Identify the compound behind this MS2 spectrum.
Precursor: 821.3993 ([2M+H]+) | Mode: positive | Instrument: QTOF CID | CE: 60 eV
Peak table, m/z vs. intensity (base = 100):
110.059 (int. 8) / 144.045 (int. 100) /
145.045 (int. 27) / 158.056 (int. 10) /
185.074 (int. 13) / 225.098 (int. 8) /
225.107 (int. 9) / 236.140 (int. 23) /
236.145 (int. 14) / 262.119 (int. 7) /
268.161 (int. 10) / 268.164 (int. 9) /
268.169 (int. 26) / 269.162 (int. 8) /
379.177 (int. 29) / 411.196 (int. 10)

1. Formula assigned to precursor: C44H53N8O8+
2. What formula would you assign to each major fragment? 379.177 C21H23N4O3+; 236.140 C12H18N3O2+; 144.045 C9H6NO+
3. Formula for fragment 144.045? C9H6NO+
4. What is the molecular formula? C22H26N4O4
5. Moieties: amide; methoxy; benzene ring; indole; piperidine
6. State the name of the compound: 2-{4-methoxy-4-[3-(oxan-4-yl)-1,2,4-oxadiazol-5-yl]piperidine-1-carbonyl}-1H-indole
7. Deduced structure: COC1(c2nc(C3CCOCC3)no2)CCN(C(=O)c2cc3ccccc3[nH]2)CC1
